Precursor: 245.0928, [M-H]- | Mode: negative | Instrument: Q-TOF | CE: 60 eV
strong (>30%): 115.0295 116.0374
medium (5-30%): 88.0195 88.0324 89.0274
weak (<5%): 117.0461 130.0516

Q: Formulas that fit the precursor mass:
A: C13H14N2O3 (-1.5 ppm), C9H18F3O2P (+1.7 ppm), C11H19O4P (-8.2 ppm), C11H13F3N2O (+8.4 ppm); 15 CHNOPSFCl formulas within 10 ppm
Q: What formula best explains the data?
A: C13H14N2O3
Q: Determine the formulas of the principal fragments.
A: 115.0295 C7H3N2-
Q: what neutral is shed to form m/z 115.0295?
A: C6H10O3
Q: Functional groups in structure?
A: ester, benzene ring, pyrazole
Q: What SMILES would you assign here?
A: [nH]1ncc2c(C(=O)OCC3CCCO3)cccc12
